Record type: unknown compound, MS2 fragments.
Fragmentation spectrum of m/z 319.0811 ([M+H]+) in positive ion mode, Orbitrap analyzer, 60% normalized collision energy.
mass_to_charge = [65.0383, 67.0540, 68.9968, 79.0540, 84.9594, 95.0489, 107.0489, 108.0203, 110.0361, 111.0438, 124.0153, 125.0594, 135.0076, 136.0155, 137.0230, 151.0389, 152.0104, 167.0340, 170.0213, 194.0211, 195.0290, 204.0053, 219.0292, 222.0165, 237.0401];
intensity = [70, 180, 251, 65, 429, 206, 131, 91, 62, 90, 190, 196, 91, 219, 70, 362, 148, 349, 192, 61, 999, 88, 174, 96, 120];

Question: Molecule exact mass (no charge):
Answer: 318.0740
Question: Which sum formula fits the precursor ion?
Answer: C16H15O7+
Question: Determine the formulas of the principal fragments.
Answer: 195.0290 C9H7O5+, 167.0340 C8H7O4+, 151.0389 C8H7O3+, 136.0155 C7H4O3+, 95.0489 C6H7O+
Question: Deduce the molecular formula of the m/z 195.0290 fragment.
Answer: C9H7O5+
Question: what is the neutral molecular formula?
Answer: C16H14O7
Question: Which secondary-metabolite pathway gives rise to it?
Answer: Polyketides > Aromatic polyketides
Question: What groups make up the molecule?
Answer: ester, ketone, phenol, methoxy, benzene ring
Question: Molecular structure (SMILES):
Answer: COC(=O)c1cc(O)cc(O)c1C(=O)c1c(O)cc(C)cc1O
Question: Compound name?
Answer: methyl 2-(2,6-dihydroxy-4-methylbenzoyl)-3,5-dihydroxybenzoate
